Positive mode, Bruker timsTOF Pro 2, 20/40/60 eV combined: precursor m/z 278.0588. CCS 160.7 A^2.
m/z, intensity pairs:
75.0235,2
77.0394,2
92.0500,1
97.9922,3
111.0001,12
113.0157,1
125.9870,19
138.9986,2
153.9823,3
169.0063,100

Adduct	[M+H]+
Neutral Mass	277.0506
Precursor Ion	C14H13ClNO3+
Fragments	169.0063 C8H6ClO2+; 153.9823 C7H3ClO2+; 125.9870 C6H3ClO+; 111.0001 C6H4Cl+
Formula	C14H12ClNO3
Rdbe	9
Groups	ester; methoxy; benzene ring; pyridine; aryl chloride
Smiles	COc1cc(Cl)ccc1C(=O)OCc1ccccn1
Name	(pyridin-2-yl)methyl 4-chloro-2-methoxybenzoate
